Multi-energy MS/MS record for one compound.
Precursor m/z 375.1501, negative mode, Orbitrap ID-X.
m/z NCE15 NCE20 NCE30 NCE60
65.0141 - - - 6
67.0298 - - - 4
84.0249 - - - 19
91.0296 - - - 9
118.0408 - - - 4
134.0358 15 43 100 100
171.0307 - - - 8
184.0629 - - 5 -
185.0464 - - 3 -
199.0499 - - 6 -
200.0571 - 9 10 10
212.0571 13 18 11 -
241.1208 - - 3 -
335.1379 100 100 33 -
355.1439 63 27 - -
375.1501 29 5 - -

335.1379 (C16H15N8O-) is most intense at low collision energy but is overtaken by 134.0358 (C6H4N3O-) at high collision energy.
So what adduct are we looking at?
[M-H]-
Assigned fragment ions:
355.1439 C16H16FN8O-, 335.1379 C16H15N8O-, 212.0571 C10H6N5O-, 200.0571 C9H6N5O-, 134.0358 C6H4N3O-
What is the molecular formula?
C16H18F2N8O
Proposed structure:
O=C(Nc1cnn(Cc2nnc3n2CCCC3)c1)c1ccnn1CC(F)F
